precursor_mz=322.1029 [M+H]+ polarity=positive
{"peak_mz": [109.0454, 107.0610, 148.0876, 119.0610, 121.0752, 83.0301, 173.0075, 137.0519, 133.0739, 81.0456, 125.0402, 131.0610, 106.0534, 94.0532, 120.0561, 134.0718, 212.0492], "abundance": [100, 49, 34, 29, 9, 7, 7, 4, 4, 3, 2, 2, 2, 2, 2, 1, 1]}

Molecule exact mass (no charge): 321.0947. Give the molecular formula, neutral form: C15H16FN3O2S. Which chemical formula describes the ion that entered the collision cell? C15H17FN3O2S+. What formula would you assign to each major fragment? 173.0075 C7H6FO2S+, 121.0752 C7H9N2+, 109.0454 C7H6F+. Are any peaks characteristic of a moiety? 109.0454 = fluorobenzyl. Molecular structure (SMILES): Cc1cc(F)ccc1S(=O)(=O)N1CCC(c2cnccn2)C1. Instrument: Bruker timsTOF Pro 2. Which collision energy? 40 eV. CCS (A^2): 167.9.
